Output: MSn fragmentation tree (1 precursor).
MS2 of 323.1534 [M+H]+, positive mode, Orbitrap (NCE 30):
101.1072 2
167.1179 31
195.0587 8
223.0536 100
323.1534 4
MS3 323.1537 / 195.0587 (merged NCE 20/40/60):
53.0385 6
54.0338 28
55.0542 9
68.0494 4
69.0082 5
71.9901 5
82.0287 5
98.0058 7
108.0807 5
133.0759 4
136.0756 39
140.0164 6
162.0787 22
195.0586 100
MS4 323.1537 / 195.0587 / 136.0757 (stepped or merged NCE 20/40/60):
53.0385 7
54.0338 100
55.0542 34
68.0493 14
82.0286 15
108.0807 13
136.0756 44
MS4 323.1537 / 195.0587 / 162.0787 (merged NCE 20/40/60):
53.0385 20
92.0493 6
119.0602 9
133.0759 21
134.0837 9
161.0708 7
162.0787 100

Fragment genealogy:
C15H23N4O2S+, minus C6H12N2O gives C9H11N2OS+, minus CHNS gives C8H10NO+
C15H23N4O2S+, minus C6H12N2O gives C9H11N2OS+, minus HS gives C9H10N2O+
{"formula": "C15H22N4O2S", "smiles": "Cc1nc2n(c(=O)c1C)C(CC(=O)N1CCN(C)CC1)CS2"}
